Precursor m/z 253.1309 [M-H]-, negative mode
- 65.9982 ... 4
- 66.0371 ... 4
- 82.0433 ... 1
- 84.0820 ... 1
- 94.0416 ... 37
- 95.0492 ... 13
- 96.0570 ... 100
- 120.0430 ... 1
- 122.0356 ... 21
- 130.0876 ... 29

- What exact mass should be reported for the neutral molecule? 254.1379
- Formula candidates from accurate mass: C11H18N4O3 (+1.1 ppm), C10H22O7 (+6.4 ppm), C9H15FN8 (-8.6 ppm); 10 CHNOPSFCl formulas within 10 ppm
- What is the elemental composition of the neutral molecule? C11H18N4O3
- Ion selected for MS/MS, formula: C11H17N4O3-
- Annotated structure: CC(C)CC(NC(=O)Cc1nc(C)n[nH]1)C(=O)O
- Give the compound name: (2R)-4-methyl-2-[2-(3-methyl-1H-1,2,4-triazol-5-yl)acetamido]pentanoic acid
- MS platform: Bruker timsTOF Pro 2
- Collision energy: 60 eV
- Collision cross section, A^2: 161.1
